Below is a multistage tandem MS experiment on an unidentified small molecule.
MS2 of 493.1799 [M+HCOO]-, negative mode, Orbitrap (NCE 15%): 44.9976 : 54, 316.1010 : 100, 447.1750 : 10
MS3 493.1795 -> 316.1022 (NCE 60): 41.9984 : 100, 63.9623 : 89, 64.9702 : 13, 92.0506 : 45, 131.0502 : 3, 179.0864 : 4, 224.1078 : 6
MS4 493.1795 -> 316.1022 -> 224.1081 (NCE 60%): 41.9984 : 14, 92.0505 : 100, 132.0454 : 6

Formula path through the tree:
C27H29N2O5S- -(C10H11NO2)-> C17H18NO3S- -(C2H4O2S)-> C15H14NO-
FORMULA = C26H28N2O3S
SMILES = O=C(CC(c1ccccc1)c1ccccc1)NCCS(=O)(=O)N1CCc2ccccc2C1
